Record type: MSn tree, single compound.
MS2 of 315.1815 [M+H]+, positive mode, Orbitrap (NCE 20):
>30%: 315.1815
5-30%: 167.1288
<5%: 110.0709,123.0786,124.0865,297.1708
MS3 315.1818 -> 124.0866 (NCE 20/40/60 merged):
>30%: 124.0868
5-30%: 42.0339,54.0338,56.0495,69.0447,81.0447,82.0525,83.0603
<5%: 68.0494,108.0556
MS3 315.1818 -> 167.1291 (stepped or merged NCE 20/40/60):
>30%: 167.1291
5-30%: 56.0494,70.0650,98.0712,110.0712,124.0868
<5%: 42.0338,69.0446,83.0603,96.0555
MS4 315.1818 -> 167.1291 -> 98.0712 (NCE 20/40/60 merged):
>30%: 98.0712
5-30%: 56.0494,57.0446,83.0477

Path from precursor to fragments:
C17H23N4O2+ -(C11H13NO2)-> C6H10N3+
C17H23N4O2+ -(C9H8O2)-> C8H15N4+ -(C4H7N)-> C4H8N3+
- Which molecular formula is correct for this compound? C17H22N4O2
- SMILES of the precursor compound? Cc1ccc(OCC(=O)N2CCN(c3nccn3C)CC2)cc1
